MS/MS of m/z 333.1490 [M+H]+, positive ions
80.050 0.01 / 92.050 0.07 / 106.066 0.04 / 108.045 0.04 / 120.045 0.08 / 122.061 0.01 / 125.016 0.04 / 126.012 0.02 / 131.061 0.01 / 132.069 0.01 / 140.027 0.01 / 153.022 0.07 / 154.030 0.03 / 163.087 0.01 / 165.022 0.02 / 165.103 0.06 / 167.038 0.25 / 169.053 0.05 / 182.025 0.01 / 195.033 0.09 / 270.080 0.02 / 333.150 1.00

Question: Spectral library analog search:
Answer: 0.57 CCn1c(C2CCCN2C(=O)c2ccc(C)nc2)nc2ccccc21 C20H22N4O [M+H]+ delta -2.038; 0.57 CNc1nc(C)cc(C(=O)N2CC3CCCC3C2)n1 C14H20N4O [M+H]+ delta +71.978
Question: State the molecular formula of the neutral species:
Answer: C17H21ClN4O
Question: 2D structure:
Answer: CN(C)Cc1ccc(C(=O)Nc2cccc(Cl)c2N(C)C)cn1
Question: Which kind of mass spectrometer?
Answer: Bruker timsTOF Pro 2
Question: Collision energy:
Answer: 20/40/60 eV combined
